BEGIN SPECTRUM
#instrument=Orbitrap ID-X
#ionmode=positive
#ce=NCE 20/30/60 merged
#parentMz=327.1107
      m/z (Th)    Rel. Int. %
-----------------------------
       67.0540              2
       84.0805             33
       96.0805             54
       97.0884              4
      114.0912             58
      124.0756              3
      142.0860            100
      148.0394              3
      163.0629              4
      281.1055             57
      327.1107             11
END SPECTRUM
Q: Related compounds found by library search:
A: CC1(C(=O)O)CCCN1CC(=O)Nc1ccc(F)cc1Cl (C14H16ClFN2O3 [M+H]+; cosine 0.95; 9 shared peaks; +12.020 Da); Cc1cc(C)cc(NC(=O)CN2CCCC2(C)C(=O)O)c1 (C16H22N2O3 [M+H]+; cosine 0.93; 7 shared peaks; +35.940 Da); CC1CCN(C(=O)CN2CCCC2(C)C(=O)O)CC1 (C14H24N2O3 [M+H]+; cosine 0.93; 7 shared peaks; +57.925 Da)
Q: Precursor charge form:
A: [M+H]+
Q: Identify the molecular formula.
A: C15H19ClN2O4
Q: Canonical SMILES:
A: COc1ccc(NC(=O)CN2CCCC2(C)C(=O)O)cc1Cl
